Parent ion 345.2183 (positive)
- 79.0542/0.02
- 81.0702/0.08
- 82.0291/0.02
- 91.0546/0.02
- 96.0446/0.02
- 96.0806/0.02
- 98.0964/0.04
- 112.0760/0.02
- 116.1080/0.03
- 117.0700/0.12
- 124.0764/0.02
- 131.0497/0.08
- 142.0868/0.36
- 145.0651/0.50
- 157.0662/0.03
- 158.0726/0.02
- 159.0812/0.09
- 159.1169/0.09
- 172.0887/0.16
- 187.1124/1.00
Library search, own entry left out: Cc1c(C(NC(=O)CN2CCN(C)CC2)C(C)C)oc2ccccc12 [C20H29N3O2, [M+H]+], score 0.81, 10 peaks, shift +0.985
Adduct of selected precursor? [M+H]+
Formula: C20H28N2O3
Main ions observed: 187.1124 C13H15O+, 172.0887 C12H12O+, 145.0651 C10H9O+, 142.0868 C7H12NO2+, 117.0700 C9H9+
Substructure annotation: alcohol, urea, benzene ring, pyrrolidine, furan
Resolved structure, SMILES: Cc1c(C(NC(=O)N2CC(C)C(CO)C2)C(C)C)oc2ccccc12
State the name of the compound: (3S,4S)-3-(hydroxymethyl)-4-methyl-N-[2-methyl-1-(3-methyl-1-benzofuran-2-yl)propyl]pyrrolidine-1-carboxamide
MS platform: Bruker timsTOF Pro 2
Which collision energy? 40 eV
CCS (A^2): 268.3
